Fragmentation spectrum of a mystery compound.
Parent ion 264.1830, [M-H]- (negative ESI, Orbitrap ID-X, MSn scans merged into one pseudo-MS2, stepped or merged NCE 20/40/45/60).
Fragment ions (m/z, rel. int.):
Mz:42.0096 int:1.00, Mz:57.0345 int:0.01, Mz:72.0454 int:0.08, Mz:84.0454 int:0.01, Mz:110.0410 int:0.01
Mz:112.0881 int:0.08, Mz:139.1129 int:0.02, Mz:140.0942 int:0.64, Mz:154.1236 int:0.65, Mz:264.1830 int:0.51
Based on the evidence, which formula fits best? C13H23N5O. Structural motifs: amide. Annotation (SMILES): C(C)(CN(C)C(=O)C1CCCC1(C)C)c1nn[nH]n1.
